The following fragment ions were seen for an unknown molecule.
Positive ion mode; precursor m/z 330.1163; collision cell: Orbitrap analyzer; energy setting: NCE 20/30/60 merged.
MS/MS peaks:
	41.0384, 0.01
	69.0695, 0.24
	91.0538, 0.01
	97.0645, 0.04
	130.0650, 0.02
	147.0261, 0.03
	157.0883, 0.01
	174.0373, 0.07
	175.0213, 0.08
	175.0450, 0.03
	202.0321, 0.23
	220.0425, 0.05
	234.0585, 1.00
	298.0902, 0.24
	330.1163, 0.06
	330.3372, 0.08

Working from [M+H]+: M = 330.1163 - 1.0073 = 329.1090 Da.
Mass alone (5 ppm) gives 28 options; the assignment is C18H19NO3S, error +1.4 ppm, RDBE 10.
Top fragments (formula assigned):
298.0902 C17H16NO2S+, loss of methanol (CH4O)
234.0585 C12H12NO2S+, loss of C6H8O
202.0321 C11H8NOS+, loss of C7H12O2
175.0213 C10H7OS+, loss of C8H13NO2
69.0695 C5H9+, loss of C13H11NO3S
Fragment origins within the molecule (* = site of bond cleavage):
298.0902 *C(=O)c1cc(-c2ccccc2)sc1NC(=O)C1CCCC1
234.0585 *Nc1sc(-c2ccccc2)cc1C(=O)OC
69.0695 *C1CCCC1
The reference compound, COC(=O)c1cc(-c2ccccc2)sc1NC(=O)C1CCCC1, has the formula C18H19NO3S.
